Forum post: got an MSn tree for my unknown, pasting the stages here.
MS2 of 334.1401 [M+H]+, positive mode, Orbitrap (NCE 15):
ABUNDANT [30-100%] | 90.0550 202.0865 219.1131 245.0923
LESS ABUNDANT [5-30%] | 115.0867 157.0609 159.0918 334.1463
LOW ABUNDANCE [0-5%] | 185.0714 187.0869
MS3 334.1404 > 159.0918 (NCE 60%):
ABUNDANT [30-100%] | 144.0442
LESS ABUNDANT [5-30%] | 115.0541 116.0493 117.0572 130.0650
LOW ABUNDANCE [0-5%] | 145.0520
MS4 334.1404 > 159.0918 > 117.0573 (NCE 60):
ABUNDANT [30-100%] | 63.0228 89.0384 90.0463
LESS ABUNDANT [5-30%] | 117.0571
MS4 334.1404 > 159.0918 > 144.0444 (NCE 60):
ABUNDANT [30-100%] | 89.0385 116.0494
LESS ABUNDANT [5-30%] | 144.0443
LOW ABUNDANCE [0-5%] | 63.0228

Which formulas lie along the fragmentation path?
C16H20N3O5+ -(C6H9NO5)-> C10H11N2+ -(C2H4N)-> C8H7N+
formula	C16H19N3O5
class	Organic acids and derivatives > Carboxylic acids and derivatives
smiles	COC(=O)CNC(=O)NC(Cc1c[nH]c2ccccc12)C(=O)OC
